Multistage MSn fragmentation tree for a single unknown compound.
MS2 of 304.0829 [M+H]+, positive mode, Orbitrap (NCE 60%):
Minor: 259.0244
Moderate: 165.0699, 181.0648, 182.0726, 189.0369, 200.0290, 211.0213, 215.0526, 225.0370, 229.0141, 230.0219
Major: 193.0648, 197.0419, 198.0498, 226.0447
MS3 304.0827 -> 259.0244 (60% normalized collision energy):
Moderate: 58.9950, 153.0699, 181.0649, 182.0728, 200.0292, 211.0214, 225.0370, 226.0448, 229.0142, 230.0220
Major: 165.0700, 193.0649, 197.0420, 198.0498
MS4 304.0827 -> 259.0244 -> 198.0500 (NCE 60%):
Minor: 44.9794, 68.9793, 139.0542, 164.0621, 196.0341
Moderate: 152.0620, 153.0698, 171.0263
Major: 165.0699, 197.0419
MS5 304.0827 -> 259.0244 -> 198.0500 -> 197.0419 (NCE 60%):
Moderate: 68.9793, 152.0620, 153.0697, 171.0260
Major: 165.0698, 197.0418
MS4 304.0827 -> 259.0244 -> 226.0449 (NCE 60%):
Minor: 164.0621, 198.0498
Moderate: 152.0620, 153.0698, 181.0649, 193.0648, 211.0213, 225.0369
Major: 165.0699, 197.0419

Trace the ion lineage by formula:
C16H18NOS2+ -(C2H7N)-> C14H11OS2+ -(CHOS)-> C13H10S+ -(H)-> C13H9S+
C16H18NOS2+ -(C2H7N)-> C14H11OS2+ -(HS)-> C14H10OS+
Formula: C16H17NOS2
Smiles: C1Sc2c(CN(C)C)sc(C)c2C(=O)c2ccccc21
